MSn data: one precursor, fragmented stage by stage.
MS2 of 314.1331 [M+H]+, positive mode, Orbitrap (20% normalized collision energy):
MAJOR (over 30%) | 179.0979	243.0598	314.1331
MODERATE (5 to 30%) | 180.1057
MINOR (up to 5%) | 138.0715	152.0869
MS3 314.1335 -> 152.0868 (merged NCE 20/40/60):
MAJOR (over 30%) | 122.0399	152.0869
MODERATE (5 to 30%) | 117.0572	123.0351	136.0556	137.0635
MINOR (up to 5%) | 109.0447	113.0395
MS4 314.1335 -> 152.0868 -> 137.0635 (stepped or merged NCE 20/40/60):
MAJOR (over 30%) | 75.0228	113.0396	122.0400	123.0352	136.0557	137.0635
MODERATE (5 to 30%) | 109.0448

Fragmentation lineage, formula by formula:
C14H21FN3O2S+ -(C5H10N2O2S)-> C9H11FN+ -(CH3)-> C8H8FN+
{"formula": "C14H20FN3O2S", "smiles": "O=S(=O)(N1CCCC1)N1CCN(c2ccccc2F)CC1"}
